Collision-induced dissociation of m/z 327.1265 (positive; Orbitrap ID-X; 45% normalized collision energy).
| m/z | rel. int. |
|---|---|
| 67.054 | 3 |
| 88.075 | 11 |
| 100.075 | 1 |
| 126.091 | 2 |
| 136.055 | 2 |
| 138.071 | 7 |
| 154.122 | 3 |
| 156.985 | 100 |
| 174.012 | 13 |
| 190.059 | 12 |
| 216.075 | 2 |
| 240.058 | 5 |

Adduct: [M+H]+
Neutral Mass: 326.1197
Precursor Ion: C16H21ClFN2O2+
Fragments: 240.058 C12H12ClFNO+; 174.012 C7H6ClFNO+; 156.985 C7H3ClFO+; 88.075 C4H10NO+; 67.054 C5H7+
Neutral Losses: C4H9NO (morpholine) to 240.058
Formula: C16H20ClFN2O2
Rdbe: 7
Groups: amide, tertiary amine, benzene ring, morpholine, aryl fluoride, aryl chloride
Smiles: c1(C(=O)NCC2(N3CCOCC3)CCC2)c(F)cccc1Cl
